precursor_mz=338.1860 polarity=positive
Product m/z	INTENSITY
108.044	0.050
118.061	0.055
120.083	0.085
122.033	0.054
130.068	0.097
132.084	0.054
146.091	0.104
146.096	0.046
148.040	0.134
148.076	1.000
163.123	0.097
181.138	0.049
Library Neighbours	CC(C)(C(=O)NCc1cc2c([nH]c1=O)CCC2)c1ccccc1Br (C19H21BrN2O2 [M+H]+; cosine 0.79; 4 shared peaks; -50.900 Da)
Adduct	[M+H]+
Formula	C20H23N3O2
Rdbe	11
Groups	amide; pyridine; pyrrolidine
Smiles	O=C(C1CCOC1c1ccncc1)N1CCC(Cc2ccncc2)C1
Instrument	Bruker timsTOF Pro 2
Collision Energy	40 eV
Ccs	198.0
